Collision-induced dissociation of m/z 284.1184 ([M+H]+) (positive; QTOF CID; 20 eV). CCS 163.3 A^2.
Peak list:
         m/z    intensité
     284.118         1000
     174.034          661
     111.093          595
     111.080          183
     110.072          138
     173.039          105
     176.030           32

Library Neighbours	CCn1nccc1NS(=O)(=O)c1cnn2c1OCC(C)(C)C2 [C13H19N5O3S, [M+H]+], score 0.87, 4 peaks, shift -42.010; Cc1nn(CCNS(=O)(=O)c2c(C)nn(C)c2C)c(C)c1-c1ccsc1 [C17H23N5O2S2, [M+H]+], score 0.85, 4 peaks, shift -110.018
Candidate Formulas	C11H17N5O2S (+2.9 ppm), C8H16ClF2N7 (-4.4 ppm), C13H18ClN3O2 (+8.4 ppm), C8H21N5O2S2 (-9.0 ppm), C14H19FNO2P (-9.3 ppm); 22 CHNOPSFCl formulas within 10 ppm
Formula	C11H17N5O2S
Fragments	174.034 C5H8N3O2S+, 111.093 C6H11N2+, 110.072 C5H8N3+
Groups	sulfonamide, pyrazole
Smiles	Cc1cc(NS(=O)(=O)c2c(C)nn(C)c2C)n(C)n1
